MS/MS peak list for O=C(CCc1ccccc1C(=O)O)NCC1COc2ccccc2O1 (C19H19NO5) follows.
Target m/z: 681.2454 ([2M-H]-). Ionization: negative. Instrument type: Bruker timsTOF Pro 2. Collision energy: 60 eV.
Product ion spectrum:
296.1311(9) 148.0770(100) 148.0712(14) 109.0292(49)
